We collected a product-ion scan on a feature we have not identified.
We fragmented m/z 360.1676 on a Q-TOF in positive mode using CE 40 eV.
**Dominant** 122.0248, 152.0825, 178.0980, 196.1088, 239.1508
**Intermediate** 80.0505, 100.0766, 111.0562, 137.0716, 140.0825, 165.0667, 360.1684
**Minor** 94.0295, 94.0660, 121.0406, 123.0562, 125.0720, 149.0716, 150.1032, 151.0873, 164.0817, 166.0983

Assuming [M+H]+, what neutral mass results? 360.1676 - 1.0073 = 359.1603 Da.
Q: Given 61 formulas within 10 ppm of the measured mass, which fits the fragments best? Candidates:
C14H22FN5O5 -0.5 ppm, 100%
C15H26N3O5P -1.9 ppm, 100%
C17H21N5O4 +2.7 ppm, 100%
Parsimony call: C17H21N5O4 (+2.7 ppm, RDBE 10) beats C14H22FN5O5, which covers the fragments equally but needs more heteroatom kinds.
So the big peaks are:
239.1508 C11H19N4O2+, loss of C6H3NO2
196.1088 C9H14N3O2+, loss of C8H8N2O2
178.0980 C9H12N3O+, loss of C8H10N2O3
152.0825 C7H10N3O+, loss of C10H12N2O3
122.0248 C6H4NO2+, loss of C11H18N4O2
Result: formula C17H21N5O4, SMILES CN(CC1CN(C(=O)c2cccnc2O)CCO1)c1nccn(C)c1=O
